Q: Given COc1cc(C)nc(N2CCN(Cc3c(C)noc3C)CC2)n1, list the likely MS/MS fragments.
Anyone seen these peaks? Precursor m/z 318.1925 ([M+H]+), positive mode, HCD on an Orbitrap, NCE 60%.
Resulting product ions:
• 42.034; 2 "C2H4N+"
• 43.018; 8
• 52.018; 2 "C3H2N+"
• 68.049; 100 "C4H6N+"
• 110.060; 10 "C6H8NO+"
• 140.082; 3 "C6H10N3O+"
• 166.097; 11 "C8H12N3O+"
